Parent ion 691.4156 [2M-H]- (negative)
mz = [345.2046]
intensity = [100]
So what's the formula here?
C17H26N6O2
Instrument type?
Bruker timsTOF Pro 2
Collision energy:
40 eV
CCS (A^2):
261.0
